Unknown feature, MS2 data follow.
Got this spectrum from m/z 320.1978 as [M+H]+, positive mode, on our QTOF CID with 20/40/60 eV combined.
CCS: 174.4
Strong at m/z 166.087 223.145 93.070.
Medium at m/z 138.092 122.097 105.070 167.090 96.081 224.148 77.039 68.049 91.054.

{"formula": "C17H25N3O3", "smiles": "CCC(NC(=O)N1CC2CC3CC2C1C3O)c1c(C)noc1C"}
